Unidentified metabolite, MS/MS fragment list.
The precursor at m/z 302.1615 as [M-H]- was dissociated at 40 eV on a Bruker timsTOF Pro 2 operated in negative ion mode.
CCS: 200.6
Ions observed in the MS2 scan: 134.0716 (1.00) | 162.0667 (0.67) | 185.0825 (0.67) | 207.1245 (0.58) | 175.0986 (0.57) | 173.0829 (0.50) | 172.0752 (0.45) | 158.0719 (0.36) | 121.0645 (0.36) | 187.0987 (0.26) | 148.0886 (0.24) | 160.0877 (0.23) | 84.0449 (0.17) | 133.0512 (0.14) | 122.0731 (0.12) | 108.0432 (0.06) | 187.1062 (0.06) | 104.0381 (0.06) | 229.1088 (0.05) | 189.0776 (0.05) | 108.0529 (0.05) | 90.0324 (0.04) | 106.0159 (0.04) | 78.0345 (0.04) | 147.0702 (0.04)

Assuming [M-H]-, subtracting the adduct gives 302.1615 + 1.0073 = 303.1688 Da for the neutral.
Mass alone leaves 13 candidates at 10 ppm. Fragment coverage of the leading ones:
C14H25NO6 +1.9 ppm, 57%
C15H21N5O2 -2.5 ppm, 99%
C13H20F3N5 +5.6 ppm, 65%
C15H26FNO2S +6.4 ppm, 46%
C13H26N3O3P -7.9 ppm, 62%
We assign C15H21N5O2, which fits the MS/MS peaks best (-2.5 ppm; RDBE = 8).
Sub-formulas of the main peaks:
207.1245 C10H15N4O-, loss of C5H5NO
185.0825 C10H9N4-, loss of C5H11NO2
175.0986 C9H11N4-, loss of C6H9NO2
162.0667 C8H8N3O-, loss of C7H12N2O
134.0716 C7H8N3-, loss of C8H12N2O2
These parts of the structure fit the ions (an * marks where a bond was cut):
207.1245 *N1CC(OC)CC1c1nc(C2CC2)n[nH]1
175.0986 *C1CC(c2nc(C3CC3)n[nH]2)N(*)C1
134.0716 *CC(*)c1nc(C2CC2)n[nH]1
Formula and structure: C15H21N5O2; COC1CC(c2nc(C3CC3)n[nH]2)N(Cc2cc(C)no2)C1
